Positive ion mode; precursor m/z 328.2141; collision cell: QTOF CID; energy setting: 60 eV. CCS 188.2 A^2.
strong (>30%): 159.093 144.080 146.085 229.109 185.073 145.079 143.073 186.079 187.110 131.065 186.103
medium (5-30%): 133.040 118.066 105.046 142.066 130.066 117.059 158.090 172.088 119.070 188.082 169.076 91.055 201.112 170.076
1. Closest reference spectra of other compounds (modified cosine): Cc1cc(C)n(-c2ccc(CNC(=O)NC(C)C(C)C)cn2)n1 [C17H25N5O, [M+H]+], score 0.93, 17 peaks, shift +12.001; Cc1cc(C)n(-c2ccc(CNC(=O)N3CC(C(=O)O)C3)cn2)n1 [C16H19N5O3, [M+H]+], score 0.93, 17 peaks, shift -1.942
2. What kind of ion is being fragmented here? [M+H]+
3. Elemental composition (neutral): C18H25N5O
4. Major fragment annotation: 229.109 C12H13N4O+; 186.103 C11H12N3+; 185.073 C11H9N2O+; 133.040 C7H5N2O+; 105.046 C6H5N2+
5. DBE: 9
6. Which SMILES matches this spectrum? C=CCC(CC)NC(=O)NCc1ccc(-n2nc(C)cc2C)nc1
